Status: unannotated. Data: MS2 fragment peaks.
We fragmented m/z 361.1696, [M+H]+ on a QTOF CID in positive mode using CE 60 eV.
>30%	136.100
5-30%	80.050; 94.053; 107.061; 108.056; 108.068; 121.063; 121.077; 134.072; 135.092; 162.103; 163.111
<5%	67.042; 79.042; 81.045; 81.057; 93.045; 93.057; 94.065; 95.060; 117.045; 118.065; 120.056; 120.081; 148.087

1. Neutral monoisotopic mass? 360.1620
2. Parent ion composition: C18H25N4O2S+
3. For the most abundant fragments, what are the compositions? 162.103 C9H12N3+; 136.100 C8H12N2+; 135.092 C8H11N2+; 134.072 C7H8N3+; 108.068 C6H8N2+; 107.061 C6H7N2+; 94.053 C5H6N2+; 80.050 C5H6N+
4. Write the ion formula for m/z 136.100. C8H12N2+
5. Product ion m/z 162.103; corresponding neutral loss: C9H13NO2S
6. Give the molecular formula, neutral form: C18H24N4O2S
7. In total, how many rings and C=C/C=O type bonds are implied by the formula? 9
8. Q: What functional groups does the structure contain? aniline nitrogen, sulfonamide, benzene ring, pyridine, pyrrolidine
9. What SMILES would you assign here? Cc1ccc(S(=O)(=O)Nc2ccc(N3CCCC3)nc2)cc1N(C)C
10. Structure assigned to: 3-(dimethylamino)-4-methyl-N-[6-(pyrrolidin-1-yl)pyridin-3-yl]benzene-1-sulfonamide
